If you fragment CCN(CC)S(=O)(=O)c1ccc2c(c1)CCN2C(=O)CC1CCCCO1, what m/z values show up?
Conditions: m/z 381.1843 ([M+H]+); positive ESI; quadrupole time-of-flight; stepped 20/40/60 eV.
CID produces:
255.117 (100, C12H19N2O2S+), 182.028 (65, C8H8NO2S+), 85.065 (65, C5H9O+), 381.185 (54, C19H29N2O4S+), 118.066 (54, C8H8N+), 134.060 (36, C8H8NO+), 81.070 (7, C6H9+), 257.114 (7), 146.060 (6, C9H8NO+), 127.076 (6, C7H11O2+), 67.054 (6, C5H7+), 117.058 (5, C8H7N+)
CCS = 198.8
